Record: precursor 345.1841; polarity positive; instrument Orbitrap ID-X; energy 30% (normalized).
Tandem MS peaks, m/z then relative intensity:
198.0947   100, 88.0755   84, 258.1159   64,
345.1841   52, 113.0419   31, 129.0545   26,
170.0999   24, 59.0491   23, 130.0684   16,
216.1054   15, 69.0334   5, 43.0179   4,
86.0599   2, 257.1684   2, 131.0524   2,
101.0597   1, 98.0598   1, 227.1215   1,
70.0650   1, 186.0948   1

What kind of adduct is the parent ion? [M+H]+. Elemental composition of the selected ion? C16H29N2O4S+. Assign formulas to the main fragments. 258.1159 C12H20NO3S+; 198.0947 C10H16NOS+; 170.0999 C9H16NS+; 130.0684 C6H12NS+; 129.0545 C6H9O3+; 113.0419 C6H9S+; 88.0755 C4H10NO+; 59.0491 C3H7O+. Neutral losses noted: C4H9NO (morpholine) to 258.1159. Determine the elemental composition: C16H28N2O4S. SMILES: CC(=O)OC(C)(C)C(=O)NCC1(N2CCOCC2)CCSCC1.
